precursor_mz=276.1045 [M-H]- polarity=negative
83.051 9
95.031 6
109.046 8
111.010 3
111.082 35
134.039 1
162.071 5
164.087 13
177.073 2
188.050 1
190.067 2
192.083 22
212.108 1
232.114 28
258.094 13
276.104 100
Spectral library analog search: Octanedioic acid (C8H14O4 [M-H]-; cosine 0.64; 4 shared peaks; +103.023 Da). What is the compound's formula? C15H16FNO3. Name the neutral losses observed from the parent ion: CO2 (carbon dioxide) to 232.114. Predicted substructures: carboxylic acid; amide; benzene ring; aryl fluoride. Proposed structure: N(Cc1cccc(F)c1)(C(=O)C1CC1C(=O)O)C1CC1. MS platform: Bruker timsTOF Pro 2. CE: 20 eV. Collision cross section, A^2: 163.9.
